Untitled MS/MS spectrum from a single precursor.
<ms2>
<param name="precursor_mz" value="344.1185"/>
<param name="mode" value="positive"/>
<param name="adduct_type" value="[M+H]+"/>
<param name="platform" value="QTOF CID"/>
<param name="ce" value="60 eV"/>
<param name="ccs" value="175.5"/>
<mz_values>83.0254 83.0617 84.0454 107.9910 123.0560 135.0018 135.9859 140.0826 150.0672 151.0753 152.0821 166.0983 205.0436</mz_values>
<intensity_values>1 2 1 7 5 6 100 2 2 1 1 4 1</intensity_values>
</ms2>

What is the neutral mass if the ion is [M+H]+? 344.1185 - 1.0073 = 343.1112 Da.
Elemental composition C16H17N5O2S (+2.7 ppm, RDBE 11), picked from 73 formulas within 10 ppm.
Fragment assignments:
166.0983 C8H12N3O+, loss of C8H6N2OS
135.9859 C6H2NOS+, loss of C10H16N4O
135.0018 C6H3N2S+, loss of C10H15N3O2
123.0560 C6H7N2O+, loss of C10H11N3OS
107.9910 C5H2NS+, loss of C11H16N4O2
The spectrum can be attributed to 2-[4-(4-methoxy-6-methylpyrimidin-2-yl)piperazine-1-carbonyl]thiophene-3-carbonitrile, C16H17N5O2S, COc1cc(C)nc(N2CCN(C(=O)c3sccc3C#N)CC2)n1.
